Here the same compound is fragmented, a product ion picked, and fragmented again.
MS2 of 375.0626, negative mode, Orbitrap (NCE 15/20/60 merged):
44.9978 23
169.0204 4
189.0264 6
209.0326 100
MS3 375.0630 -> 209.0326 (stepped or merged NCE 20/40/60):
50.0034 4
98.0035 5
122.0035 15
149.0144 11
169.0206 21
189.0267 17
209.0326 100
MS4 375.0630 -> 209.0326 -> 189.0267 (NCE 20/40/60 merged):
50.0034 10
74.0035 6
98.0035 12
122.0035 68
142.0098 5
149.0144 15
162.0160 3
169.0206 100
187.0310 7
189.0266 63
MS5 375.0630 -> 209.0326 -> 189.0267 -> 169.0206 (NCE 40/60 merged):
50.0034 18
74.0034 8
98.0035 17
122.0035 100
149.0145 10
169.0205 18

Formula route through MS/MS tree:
C15H14F3N2O4S- -(C5H10O4S)-> C10H4F3N2- -(FH)-> C10H3F2N2- -(FH)-> C10H2FN2-
adduct	[M+HCOO]-
formula	C14H13F3N2O2S
smiles	CC(CS(C)(=O)=O)n1ccc2c(C(F)(F)F)c(C#N)ccc21
